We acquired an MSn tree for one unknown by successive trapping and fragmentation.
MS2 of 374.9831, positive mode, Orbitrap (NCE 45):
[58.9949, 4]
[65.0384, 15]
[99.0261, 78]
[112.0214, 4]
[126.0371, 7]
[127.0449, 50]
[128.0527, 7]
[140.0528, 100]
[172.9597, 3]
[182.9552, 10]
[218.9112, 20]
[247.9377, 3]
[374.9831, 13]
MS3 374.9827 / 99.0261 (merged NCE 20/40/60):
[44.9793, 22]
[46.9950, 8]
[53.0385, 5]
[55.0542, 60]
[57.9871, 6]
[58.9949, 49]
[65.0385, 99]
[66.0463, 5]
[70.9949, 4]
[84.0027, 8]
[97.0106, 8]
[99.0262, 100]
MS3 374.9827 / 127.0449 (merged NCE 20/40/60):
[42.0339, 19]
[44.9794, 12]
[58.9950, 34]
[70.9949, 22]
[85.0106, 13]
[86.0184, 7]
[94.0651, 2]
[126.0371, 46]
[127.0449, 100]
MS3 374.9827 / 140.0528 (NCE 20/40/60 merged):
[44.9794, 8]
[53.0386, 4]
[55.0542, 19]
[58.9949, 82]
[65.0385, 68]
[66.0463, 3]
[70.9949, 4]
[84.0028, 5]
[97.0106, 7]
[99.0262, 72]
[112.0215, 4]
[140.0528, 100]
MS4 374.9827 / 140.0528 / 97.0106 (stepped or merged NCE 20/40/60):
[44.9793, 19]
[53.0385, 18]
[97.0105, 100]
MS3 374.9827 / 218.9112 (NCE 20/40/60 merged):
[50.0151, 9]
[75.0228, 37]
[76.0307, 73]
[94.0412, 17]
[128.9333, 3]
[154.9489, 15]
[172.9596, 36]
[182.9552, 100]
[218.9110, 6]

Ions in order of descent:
C13H16BrN2O2S2+, minus C8H9BrN2O2S gives C5H7S+
C13H16BrN2O2S2+, minus C7H7BrNO2S gives C6H9NS+
C13H16BrN2O2S2+, minus C6H6BrNO2S gives C7H10NS+, minus C2H5N gives C5H5S+
C13H16BrN2O2S2+, minus C7H12N2S gives C6H4BrO2S+
Q: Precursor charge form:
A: [M+H]+
Q: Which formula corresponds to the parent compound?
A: C13H15BrN2O2S2
Q: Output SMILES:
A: Cc1nc(C)c(CCNS(=O)(=O)c2ccc(Br)cc2)s1
